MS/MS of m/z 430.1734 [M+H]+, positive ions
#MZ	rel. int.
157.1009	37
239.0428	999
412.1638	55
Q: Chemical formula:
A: C23H22F3N3O2
Q: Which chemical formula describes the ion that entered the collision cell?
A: C23H23F3N3O2+
Q: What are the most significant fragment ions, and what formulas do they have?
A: 412.1638 C23H21F3N3O+, 239.0428 C11H6F3N2O+, 157.1009 C12H13+
Q: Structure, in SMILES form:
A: c1(-n2ccc(C(F)(F)F)n2)ccc(C(=O)N2CCC(C(O)c3ccccc3)CC2)cc1
Q: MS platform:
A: Orbitrap ID-X
Q: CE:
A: NCE 30
